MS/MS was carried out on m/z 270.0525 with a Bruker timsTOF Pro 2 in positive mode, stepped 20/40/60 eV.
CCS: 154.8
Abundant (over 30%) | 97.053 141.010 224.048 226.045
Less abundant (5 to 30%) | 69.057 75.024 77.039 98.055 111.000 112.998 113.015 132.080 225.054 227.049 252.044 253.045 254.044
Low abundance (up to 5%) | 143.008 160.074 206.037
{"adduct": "[M+H]+", "neutral_losses": "CH2O2 (formic acid (or H2O + CO)) to 224.048", "formula": "C12H12ClNO4", "smiles": "O=C(COc1ccccc1Cl)NC1(C(=O)O)CC1"}
